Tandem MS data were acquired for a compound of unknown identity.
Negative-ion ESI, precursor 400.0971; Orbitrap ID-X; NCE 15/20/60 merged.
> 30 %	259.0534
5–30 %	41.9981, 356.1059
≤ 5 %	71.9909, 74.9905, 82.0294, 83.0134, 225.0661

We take [M-H]-, so the intact neutral weighs 400.0971 + 1.0073 = 401.1044 Da.
89 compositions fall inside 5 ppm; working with C19H19N3O5S (-0.4 ppm; RDBE 12).
Annotated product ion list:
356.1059 C18H18N3O3S-, loss of carbon dioxide (CO2)
259.0534 C13H11N2O2S-, loss of C6H7NO3
41.9981 CNO-, loss of C18H18N2O4S; cyanate
Substructure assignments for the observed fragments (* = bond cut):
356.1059 *C1N2C(=O)C(NC(=O)c3c(-c4ccccc4)noc3C)C2SC1(C)C
Likely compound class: Amino acids, peptides, and analogues
Name: oxacillin; Formula: C19H19N3O5S; SMILES: Cc1onc(-c2ccccc2)c1C(=O)NC1C(=O)N2C1SC(C)(C)C2C(=O)O
